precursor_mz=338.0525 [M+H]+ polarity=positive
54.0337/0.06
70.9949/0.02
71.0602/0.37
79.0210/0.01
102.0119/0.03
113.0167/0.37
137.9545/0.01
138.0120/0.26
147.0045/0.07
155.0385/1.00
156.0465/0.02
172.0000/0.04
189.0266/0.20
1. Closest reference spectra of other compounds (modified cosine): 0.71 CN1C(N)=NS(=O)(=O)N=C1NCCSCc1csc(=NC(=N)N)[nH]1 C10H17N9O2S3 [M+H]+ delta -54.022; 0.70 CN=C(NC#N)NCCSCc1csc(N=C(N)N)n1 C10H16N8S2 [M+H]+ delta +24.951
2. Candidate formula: C8H15N7O2S3
3. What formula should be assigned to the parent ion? C8H16N7O2S3+
4. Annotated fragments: 155.0385 C5H7N4S+, 113.0167 C4H5N2S+, 71.0602 C3H7N2+
5. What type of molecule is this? Organoheterocyclic compounds > Azoles > Thiazoles
6. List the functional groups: sulfonamide; guanidine; thioether; thiazole
7. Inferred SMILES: NC(N)=Nc1nc(CSCCC(N)=NS(N)(=O)=O)cs1
8. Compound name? famotidine
9. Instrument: Orbitrap ID-X
10. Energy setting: 60% (normalized)
